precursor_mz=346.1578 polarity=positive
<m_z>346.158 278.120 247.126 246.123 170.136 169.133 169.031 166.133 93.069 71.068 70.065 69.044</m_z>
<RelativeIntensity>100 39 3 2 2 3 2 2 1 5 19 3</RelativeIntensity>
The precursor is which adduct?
[M+H]+
Which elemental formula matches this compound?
C18H23N3O2S
Looking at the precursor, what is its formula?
C18H24N3O2S+
Major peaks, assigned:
278.120 C15H20NO2S+; 70.065 C4H8N+
Which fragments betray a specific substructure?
70.065 = pyrrolinium (proline/pyrrolidine immonium)
Elucidated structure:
Cc1ccc(S(=O)(=O)N2C3CCC2CC(n2ccnc2)C3)c(C)c1
Which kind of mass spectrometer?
Orbitrap ID-X
Energy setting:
NCE 20%
